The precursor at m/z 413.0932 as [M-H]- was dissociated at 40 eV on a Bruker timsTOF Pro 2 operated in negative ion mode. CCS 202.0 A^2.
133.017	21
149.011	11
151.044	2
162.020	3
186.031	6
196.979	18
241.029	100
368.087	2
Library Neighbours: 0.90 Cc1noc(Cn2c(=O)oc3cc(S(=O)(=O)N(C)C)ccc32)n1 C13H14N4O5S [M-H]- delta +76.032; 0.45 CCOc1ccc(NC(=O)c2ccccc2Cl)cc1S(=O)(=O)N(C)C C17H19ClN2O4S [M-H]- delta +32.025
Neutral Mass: 414.0998
Formula: C19H18N4O5S
Smiles: CN(C)S(=O)(=O)c1ccc2c(c1)oc(=O)n2Cc1nc(Cc2ccccc2)no1
